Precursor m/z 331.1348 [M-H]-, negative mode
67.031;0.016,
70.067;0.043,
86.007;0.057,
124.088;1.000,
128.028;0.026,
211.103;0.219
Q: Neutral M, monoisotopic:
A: 332.1419
Q: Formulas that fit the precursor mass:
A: C15H20N6OS (+0.4 ppm), C13H22FN4O3P (+2.2 ppm), C14H21F5O3 (+3.0 ppm); 56 CHNOPSFCl formulas within 10 ppm
Q: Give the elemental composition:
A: C15H20N6OS
Q: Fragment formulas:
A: 211.103 C9H15N4S-, 124.088 C6H10N3-, 70.067 C4H8N-
Q: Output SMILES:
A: CCc1nsc(N2CCCN(C(=O)Nc3cccnc3)CC2)n1
Q: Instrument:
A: Bruker timsTOF Pro 2
Q: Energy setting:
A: 40 eV
Q: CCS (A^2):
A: 183.0
